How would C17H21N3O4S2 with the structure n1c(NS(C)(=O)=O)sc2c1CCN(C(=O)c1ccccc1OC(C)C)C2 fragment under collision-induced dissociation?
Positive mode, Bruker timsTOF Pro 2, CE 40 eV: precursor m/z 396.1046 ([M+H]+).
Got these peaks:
274.0659 = 30,
234.0368 = 344,
217.0102 = 149,
205.0107 = 154,
163.0768 = 48,
154.0441 = 1000,
145.0658 = 39,
139.0327 = 557,
138.0554 = 86,
138.0252 = 35,
127.0331 = 77,
126.0249 = 23,
121.0290 = 675,
97.0112 = 32,
93.0342 = 24
